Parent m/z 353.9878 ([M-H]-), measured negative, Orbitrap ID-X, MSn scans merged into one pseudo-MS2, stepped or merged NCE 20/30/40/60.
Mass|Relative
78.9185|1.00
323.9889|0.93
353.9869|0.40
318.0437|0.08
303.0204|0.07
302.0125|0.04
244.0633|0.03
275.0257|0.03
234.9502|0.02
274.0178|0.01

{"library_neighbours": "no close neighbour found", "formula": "C16H10BrN3O2", "smiles": "c12ccccc1c(N=O)c(-c1c(O)[nH]c3cc(Br)ccc13)[nH]2"}
